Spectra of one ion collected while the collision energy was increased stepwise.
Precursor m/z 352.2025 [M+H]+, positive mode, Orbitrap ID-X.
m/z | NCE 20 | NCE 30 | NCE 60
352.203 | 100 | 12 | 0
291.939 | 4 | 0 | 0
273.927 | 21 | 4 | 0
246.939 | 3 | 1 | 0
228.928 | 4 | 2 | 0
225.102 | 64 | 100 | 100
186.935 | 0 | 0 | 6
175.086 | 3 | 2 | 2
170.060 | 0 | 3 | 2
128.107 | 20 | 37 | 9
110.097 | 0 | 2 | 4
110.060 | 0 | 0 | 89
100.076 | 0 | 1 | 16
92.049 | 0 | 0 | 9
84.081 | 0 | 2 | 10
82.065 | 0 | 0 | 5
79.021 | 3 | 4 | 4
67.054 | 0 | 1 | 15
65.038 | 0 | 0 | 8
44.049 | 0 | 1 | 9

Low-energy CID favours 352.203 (C21H26N3O2+), whereas high-energy CID favours 225.102 (C14H13N2O+).
Q: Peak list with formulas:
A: 225.102 C14H13N2O+, 128.107 C7H14NO+, 110.060 C6H8NO+, 100.076 C5H10NO+, 67.054 C5H7+
Q: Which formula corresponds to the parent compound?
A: C21H25N3O2
Q: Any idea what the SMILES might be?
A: Cc1ccc(Cc2ccccn2)cc1NC(=O)N1CCOC2(CCC2)C1
